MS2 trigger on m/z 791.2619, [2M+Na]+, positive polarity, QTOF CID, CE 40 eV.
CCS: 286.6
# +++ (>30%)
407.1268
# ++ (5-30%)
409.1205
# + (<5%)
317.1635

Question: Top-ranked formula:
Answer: C20H21ClN4O2
